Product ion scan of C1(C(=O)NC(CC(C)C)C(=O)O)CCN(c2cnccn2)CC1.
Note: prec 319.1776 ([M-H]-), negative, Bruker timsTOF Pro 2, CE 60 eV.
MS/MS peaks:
strong (>30%): 94.0416 [C4H4N3-] 130.0872 [C6H12NO2-]
medium (5-30%): 108.0562 [C5H6N3-]
weak (<5%): 67.0305 120.0553 [C6H6N3-]
